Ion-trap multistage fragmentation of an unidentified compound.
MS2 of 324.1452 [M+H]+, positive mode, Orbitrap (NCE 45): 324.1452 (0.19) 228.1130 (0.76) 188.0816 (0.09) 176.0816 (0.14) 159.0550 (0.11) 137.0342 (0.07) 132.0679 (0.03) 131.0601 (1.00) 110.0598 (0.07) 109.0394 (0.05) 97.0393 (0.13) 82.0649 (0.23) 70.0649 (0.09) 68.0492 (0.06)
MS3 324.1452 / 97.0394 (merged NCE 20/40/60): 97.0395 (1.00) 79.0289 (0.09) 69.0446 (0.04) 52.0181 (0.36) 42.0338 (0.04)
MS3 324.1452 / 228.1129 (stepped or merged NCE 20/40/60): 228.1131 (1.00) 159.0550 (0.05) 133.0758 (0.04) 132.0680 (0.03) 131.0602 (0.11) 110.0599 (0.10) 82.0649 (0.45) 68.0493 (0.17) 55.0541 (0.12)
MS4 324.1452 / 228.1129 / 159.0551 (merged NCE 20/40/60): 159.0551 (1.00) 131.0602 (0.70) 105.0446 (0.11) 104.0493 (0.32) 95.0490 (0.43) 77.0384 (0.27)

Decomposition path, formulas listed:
C17H18N5O2+, minus C13H13N3O gives C4H5N2O+
C17H18N5O2+, minus C4H4N2O gives C13H14N3O+, minus C4H7N gives C9H7N2O+
1. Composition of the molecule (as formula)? C17H17N5O2
2. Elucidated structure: O=C(Cn1cnc2ccccc21)N1CCC(Oc2cnccn2)C1
